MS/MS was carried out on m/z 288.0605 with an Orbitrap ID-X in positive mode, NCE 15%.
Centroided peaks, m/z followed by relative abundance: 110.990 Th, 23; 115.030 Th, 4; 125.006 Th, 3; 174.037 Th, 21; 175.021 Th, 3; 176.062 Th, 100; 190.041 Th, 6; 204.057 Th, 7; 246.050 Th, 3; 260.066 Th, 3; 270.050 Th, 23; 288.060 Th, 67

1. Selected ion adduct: [M+H-H2O]+
2. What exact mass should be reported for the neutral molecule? 305.0634
3. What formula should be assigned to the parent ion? C14H11FN3OS+
4. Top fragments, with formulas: 270.050 C14H9FN3S+; 260.066 C13H11FN3S+; 204.057 C10H7FN3O+; 176.062 C9H7FN3+; 175.021 C10H7OS+; 174.037 C10H8NS+
5. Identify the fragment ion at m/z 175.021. C10H7OS+
6. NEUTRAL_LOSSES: H2O (water) to 270.050, CO (carbon monoxide) to 260.066
7. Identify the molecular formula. C14H12FN3O2S
8. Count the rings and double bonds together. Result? 10
9. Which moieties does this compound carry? alcohol; aniline nitrogen; furan; thiophene; pyrimidine; aryl fluoride
10. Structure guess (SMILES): OC(CNc1ncc(F)cn1)c1ccc(-c2cccs2)o1
